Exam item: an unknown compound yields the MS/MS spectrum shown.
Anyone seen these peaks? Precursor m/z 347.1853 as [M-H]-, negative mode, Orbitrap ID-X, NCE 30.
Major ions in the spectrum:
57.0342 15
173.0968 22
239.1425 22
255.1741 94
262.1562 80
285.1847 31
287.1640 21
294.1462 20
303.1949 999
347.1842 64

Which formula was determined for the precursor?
C20H27O5-
Which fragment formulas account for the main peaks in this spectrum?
303.1949 C19H27O3-, 285.1847 C19H25O2-, 262.1562 C16H22O3-, 255.1741 C18H23O-
What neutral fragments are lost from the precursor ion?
CO2 (carbon dioxide) to 303.1949
Molecular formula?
C20H28O5
Rings/DBs:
7
Anyone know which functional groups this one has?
lactone; ketone; alcohol
SMILES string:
C=C1CCC2C(C)(CO)C(O)CCC2(C)C1CC(=O)C1=CCOC1=O
